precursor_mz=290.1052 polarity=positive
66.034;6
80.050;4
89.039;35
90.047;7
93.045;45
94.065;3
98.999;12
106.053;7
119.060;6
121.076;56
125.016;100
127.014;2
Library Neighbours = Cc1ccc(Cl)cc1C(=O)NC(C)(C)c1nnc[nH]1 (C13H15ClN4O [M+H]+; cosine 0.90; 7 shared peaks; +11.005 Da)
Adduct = [M+H]+
Candidate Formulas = C15H16ClN3O (-0.9 ppm), C8H15F4N5S (-1.7 ppm), C13H20FNOS2 (+3.1 ppm), C8H12F5N5O (+6.0 ppm), C6H17F2N7S2 (+8.4 ppm); 33 CHNOPSFCl formulas within 10 ppm
Formula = C15H16ClN3O
Fragments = 125.016 C7H6Cl+; 121.076 C7H9N2+; 106.053 C6H6N2+; 93.045 C5H5N2+; 89.039 C7H5+
Diagnostic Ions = 125.016 = chlorobenzyl
Smiles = Cc1nccnc1C(C)NC(=O)Cc1ccc(Cl)cc1
Instrument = Bruker timsTOF Pro 2
Collision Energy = 60 eV
Ccs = 169.7
